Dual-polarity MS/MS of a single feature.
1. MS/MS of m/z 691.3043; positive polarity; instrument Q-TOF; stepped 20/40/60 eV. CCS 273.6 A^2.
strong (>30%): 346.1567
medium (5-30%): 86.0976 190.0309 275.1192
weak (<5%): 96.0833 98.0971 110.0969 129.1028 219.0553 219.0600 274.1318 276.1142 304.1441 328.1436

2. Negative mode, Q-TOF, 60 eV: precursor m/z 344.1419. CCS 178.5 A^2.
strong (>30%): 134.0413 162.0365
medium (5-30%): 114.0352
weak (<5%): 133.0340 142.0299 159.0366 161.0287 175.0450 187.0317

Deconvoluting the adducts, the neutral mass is 345.1485 from 691.3043 as [2M+H]+; 345.1492 from 344.1419 as [M-H]-.
{"formula": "C18H20FN3O3", "fragments": "from the [M-H]- precursor, 162.0365 C9H5FNO-; 142.0299 C9H4NO-; 134.0413 C8H5FN-; 133.0340 C8H4FN-; 114.0352 C8H4N-", "smiles": "O=C1CCN(C(=O)c2cc3cc(F)ccc3nc2O)CCCCCN1"}
